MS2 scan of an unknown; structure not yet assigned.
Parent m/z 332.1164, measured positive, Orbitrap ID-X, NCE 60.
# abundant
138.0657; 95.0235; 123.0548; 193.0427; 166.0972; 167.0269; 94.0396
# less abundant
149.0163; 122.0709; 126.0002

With [M+H]+ as the ion type, we get M = 332.1164 - 1.0073 = 331.1091.
25 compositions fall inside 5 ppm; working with C15H17N5O2S (-3.5 ppm; RDBE 10).
Observed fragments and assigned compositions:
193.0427 C9H9N2OS+, loss of C6H9N3O
167.0269 C7H7N2OS+, loss of C8H11N3O
166.0972 C8H12N3O+, loss of C7H6N2OS
138.0657 C6H8N3O+, loss of C9H10N2OS
123.0548 C6H7N2O+, loss of C9H11N3OS
95.0235 C4H3N2O+, loss of C11H15N3OS
94.0396 C4H4N3+, loss of C11H14N2O2S
Formula C15H17N5O2S - structure O=C(NCCn1c(C)nc2sccc2c1=O)c1ccnn1CC.
